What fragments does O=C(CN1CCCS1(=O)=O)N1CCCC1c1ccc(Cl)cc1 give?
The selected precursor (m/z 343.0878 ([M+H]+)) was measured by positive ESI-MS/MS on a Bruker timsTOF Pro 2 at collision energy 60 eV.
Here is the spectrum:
115.055 | 47 = C9H7+; 125.016 | 90; 127.055 | 20 = C10H7+; 128.063 | 49 = C10H8+; 129.071 | 91 = C10H9+; 130.078 | 95 = C10H10+; 134.027 | 100 = C4H8NO2S+; 144.045 | 10 = C9H6NO+
